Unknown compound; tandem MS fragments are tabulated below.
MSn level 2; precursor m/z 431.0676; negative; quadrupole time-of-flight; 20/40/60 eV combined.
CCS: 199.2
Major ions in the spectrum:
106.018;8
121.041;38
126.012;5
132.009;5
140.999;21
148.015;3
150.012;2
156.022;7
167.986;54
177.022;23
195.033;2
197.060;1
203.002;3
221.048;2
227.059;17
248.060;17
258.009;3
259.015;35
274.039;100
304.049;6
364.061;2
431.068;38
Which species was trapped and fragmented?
[M-H]-
Computed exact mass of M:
432.0756
Neutral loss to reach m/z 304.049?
C6H6ClN
Elemental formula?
C20H18Cl2N4O3
Substructures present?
amide; methoxy; benzene ring; pyrazole; aryl chloride
Inferred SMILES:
c1(Cl)cccc(-n2cc(C(=O)N(C)CC(=O)Nc3cc(Cl)ccc3OC)cn2)c1
